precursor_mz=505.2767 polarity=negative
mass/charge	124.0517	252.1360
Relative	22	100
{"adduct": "[2M-H]-", "formula": "C12H19N3O3", "smiles": "C(C)C(CC)(CNC(=O)c1cc(C)[nH]n1)C(=O)O", "name": "2-ethyl-2-{[(5-methyl-1H-pyrazol-3-yl)formamido]methyl}butanoic acid", "instrument": "Bruker timsTOF Pro 2", "collision_energy": "20/40/60 eV combined", "ccs": "219.9"}
